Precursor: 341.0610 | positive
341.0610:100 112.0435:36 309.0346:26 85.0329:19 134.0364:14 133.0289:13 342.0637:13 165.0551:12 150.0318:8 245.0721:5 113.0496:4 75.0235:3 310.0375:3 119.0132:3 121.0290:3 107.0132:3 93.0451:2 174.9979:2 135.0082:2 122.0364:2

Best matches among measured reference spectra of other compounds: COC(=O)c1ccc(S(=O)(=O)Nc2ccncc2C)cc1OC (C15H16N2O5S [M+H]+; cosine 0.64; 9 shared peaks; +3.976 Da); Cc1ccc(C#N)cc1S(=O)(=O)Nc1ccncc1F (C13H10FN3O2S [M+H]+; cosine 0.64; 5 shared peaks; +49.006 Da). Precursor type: [M+H]+. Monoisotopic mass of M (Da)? 340.0529. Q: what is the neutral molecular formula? C14H13FN2O5S. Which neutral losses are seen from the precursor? CH4O (methanol) to 309.0346. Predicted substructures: ester, methoxy, sulfonamide, benzene ring, pyridine, aryl fluoride. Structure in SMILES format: n1ccc(NS(=O)(=O)c2ccc(C(=O)OC)c(OC)c2)c(F)c1. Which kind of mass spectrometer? Bruker timsTOF Pro 2. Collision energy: 20/40/60 eV combined. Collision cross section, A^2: 182.9.
